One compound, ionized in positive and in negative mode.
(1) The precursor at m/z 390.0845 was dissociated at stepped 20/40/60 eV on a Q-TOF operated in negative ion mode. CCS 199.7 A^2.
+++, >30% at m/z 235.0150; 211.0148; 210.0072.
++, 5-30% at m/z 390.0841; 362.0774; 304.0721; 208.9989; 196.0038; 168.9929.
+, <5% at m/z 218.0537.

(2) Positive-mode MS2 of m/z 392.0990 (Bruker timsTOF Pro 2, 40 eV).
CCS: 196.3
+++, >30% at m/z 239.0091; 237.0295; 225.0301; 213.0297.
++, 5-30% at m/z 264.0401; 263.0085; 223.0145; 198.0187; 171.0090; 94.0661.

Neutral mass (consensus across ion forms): 391.0918 from 390.0845 as [M-H]-, 391.0917 from 392.0990 as [M+H]+
FORMULA	C17H15F2N5O2S
FRAGMENTS	from the [M-H]- precursor, 211.0148 C9H5F2N2S-; 208.9989 C9H3F2N2S-; 196.0038 C9H4F2NS-
SMILES	O=C(Nc1nc(-c2ccc(F)c(F)c2)cs1)c1cn(CC2(C)COC2)nn1
